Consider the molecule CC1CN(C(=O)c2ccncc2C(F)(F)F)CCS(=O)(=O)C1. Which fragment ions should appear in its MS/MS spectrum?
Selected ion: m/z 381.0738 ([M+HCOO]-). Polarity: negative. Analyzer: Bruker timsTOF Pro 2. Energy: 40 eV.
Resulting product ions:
BIG PEAKS: 146.023 [C6H3F3N-]
MID-SIZE PEAKS: 192.024
SMALL PEAKS: 187.012 [C7H2F3N2O-], 317.005
CCS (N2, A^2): 185.8
